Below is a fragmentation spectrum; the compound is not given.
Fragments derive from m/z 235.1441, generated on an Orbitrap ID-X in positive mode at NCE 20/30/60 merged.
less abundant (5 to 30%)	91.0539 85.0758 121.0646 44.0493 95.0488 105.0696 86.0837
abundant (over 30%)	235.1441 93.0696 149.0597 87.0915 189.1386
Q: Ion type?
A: [M+H]+
Q: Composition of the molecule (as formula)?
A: C13H18N2O2
Q: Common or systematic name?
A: 2-(Piperazin-1-yl)-2-(m-tolyl)acetic acid
Q: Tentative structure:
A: Cc1cccc(C(C(=O)O)N2CCNCC2)c1
